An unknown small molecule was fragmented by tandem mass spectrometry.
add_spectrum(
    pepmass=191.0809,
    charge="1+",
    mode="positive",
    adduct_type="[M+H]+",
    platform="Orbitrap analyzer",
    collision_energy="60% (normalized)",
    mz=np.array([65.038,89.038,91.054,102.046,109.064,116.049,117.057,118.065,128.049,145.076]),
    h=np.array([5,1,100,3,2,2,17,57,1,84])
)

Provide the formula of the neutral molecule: C10H10N2O2. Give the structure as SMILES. Cn1nc(CC(=O)O)c2ccccc21.
